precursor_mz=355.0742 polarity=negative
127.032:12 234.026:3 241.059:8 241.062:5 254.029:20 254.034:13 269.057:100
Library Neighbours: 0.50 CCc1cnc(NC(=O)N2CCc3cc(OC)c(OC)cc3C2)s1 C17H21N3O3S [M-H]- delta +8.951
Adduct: [M+HCOO]-
Candidate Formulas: C19H15ClO2 (-0.2 ppm), C12H14F4N2OS (-1.0 ppm), C17H11FN2O3 (+2.0 ppm), C20H10N2O2 (+5.7 ppm), C12H14N4O4S (+7.8 ppm); 67 CHNOPSFCl formulas within 10 ppm
Formula: C12H14F4N2OS
Smiles: CSc1ccc(NCC(=O)N(C)CC(F)(F)F)cc1F
Name: 2-{[3-fluoro-4-(methylsulfanyl)phenyl]amino}-N-methyl-N-(2,2,2-trifluoroethyl)acetamide
Instrument: Bruker timsTOF Pro 2
Collision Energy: 20 eV
Ccs: 173.9
